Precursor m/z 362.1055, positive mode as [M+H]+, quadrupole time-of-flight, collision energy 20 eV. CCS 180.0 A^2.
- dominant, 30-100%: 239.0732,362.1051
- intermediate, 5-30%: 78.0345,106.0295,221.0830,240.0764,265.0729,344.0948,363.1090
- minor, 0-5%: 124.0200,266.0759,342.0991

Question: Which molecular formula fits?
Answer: C19H12FN5O2
Question: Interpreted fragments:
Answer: 344.0948 C19H11FN5O+; 265.0729 C14H9N4O2+; 239.0732 C13H8FN4+
Question: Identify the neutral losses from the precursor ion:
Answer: H2O (water) to 344.0948
Question: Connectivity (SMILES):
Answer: O=C(Nc1ccccc1-c1noc(-c2ncccc2F)n1)c1ccccn1
